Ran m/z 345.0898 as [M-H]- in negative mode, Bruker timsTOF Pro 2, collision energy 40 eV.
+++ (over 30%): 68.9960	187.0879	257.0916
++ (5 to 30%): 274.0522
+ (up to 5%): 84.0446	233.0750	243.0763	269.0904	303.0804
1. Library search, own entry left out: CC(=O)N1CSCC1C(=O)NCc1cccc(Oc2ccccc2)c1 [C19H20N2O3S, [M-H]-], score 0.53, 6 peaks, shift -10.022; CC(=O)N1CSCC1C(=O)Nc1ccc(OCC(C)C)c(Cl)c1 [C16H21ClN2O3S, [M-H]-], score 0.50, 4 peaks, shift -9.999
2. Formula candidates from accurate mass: C12H18F4N2O3S (-1.0 ppm), C15H17F3N2O2S (+2.3 ppm), C12H25Cl2N2O3P (-2.6 ppm); 101 CHNOPSFCl formulas within 10 ppm
3. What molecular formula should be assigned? C15H17F3N2O2S
4. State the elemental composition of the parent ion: C15H16F3N2O2S-
5. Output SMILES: CC(=O)N1CSCC1C(=O)NC(C)(c1ccccc1)C(F)(F)F
